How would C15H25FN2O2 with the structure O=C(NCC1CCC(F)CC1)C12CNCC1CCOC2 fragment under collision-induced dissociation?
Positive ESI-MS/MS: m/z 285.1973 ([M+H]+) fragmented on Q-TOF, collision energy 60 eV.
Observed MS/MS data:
77.040[661],
79.055[893],
80.051[455],
81.071[287] "C6H9+",
82.066[999] "C5H8N+",
93.058[463],
94.066[576],
95.086[354] "C7H11+",
96.081[275] "C6H10N+",
97.066[944] "C6H9O+",
108.082[341],
126.092[397] "C7H12NO+"
CCS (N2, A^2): 170.3
